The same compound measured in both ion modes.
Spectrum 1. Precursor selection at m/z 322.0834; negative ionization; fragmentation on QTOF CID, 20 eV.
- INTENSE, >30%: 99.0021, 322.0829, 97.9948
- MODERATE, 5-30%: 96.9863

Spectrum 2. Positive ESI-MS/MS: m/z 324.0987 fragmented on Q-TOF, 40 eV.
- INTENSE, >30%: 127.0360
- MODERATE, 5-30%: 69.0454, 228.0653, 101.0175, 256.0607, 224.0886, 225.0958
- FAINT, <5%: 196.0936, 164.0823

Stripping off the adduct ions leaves 323.0907 from 322.0834 as [M-H]-, 323.0914 from 324.0987 as [M+H]+.
Formula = C15H15F2N3OS
Fragments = from the [M-H]- precursor, 99.0021 C3H3N2S-, 97.9948 C3H2N2S-, 96.9863 C3HN2S-
Smiles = N1(Cc2ccc(F)cc2F)CCCC(Sc2ncc[nH]2)C1=O
